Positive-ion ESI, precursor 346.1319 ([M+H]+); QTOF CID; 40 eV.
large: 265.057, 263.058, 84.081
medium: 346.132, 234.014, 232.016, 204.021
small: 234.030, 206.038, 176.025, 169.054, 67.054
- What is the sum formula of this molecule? C18H20ClN3O2
- Compound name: 3-chloro-N-methyl-N-(piperidin-4-yl)-4-(pyridin-4-yloxy)benzamide
- Structure, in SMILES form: N(C)(C(=O)c1ccc(Oc2ccncc2)c(Cl)c1)C1CCNCC1
